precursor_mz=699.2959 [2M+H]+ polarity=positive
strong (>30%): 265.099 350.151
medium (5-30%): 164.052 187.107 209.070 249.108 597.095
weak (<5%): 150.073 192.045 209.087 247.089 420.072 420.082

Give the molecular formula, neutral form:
C17H20FN3O4
Peak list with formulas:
350.151 C17H21FN3O4+, 265.099 C13H14FN2O3+, 209.070 C13H9N2O+, 192.045 C10H7FNO2+, 187.107 C8H15N2O3+
What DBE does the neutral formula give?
9
What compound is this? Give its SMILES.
C1(OC(=O)NC(C)C)CN(C(=O)C2CC(=O)Nc3cc(F)ccc32)C1
What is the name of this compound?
1-(7-fluoro-2-oxo-1,2,3,4-tetrahydroquinoline-4-carbonyl)azetidin-3-yl N-(propan-2-yl)carbamate
Instrument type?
Bruker timsTOF Pro 2
Which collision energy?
40 eV
CCS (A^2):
270.7
